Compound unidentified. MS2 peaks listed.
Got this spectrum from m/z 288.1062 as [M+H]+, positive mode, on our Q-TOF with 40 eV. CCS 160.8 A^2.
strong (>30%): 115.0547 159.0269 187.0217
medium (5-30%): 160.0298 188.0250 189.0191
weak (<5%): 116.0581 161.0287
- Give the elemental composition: C16H17NO2S
- Any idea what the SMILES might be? c1ccccc1-c1cscc1C(=O)NC1CCOC1C
